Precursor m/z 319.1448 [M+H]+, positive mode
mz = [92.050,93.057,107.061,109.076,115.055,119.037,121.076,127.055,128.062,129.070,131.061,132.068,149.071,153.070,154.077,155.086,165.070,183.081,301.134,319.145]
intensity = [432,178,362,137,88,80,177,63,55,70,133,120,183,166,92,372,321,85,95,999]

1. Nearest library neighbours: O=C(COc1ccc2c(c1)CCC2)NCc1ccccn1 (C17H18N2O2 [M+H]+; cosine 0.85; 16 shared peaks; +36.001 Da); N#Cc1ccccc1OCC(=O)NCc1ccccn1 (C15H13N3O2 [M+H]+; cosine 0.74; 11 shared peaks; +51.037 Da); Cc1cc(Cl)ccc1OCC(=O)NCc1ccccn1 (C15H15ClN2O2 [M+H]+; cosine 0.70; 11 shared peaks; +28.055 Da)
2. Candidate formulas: C20H18N2O2 (+2.2 ppm), C18H23O3P (-3.0 ppm), C9H24ClFN6OS (-9.3 ppm); 45 CHNOPSFCl formulas within 10 ppm
3. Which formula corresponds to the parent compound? C20H18N2O2
4. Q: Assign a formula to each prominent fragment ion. 155.086 C12H11+, 107.061 C6H7N2+, 92.050 C6H6N+
5. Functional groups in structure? amide; benzene ring; pyridine
6. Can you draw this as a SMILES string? O=C(COc1ccccc1-c1ccccc1)NCc1ccccn1
7. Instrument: Bruker timsTOF Pro 2
8. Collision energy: stepped 20/40/60 eV
9. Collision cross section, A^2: 174.2
